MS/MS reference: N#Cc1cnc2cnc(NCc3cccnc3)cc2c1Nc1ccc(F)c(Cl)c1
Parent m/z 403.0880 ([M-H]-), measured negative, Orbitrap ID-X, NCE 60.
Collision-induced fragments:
[248.049, 0.07]; [274.052, 0.09]; [282.010, 0.03]; [283.018, 0.17]; [310.029, 1.00]
